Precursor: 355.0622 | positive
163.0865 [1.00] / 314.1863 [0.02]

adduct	[M+H]+
candidate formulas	C14H15ClN4O3S (-1.2 ppm), C11H13ClF2N4O5 (+1.9 ppm), C10H13F2N4O6P (+2.4 ppm), C12H19O8PS (+3.1 ppm), C17H13F3O3S (+3.3 ppm); 76 CHNOPSFCl formulas within 5 ppm
formula	C14H15ClN4O3S
smiles	CC1CCn2ncc(C(=O)NS(=O)(=O)c3ccc(Cl)cn3)c2C1
instrument	Orbitrap ID-X
collision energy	20% (normalized)
